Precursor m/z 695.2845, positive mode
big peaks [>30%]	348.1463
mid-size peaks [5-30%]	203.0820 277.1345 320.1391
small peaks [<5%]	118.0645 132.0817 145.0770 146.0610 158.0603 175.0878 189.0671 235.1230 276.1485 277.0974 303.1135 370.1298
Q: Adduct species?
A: [2M+H]+
Q: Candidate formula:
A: C19H17N5O2
Q: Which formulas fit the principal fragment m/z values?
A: 348.1463 C19H18N5O2+; 146.0610 C9H8NO+
Q: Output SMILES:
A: N1CCN(C(=O)c2cn(-c3cccc(C)c3)nn2)c2ccccc2C1=O
Q: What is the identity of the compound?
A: 1-[1-(3-methylphenyl)-1H-1,2,3-triazole-4-carbonyl]-2,3,4,5-tetrahydro-1H-1,4-benzodiazepin-5-one
Q: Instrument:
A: Bruker timsTOF Pro 2
Q: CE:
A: stepped 20/40/60 eV
Q: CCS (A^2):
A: 253.3
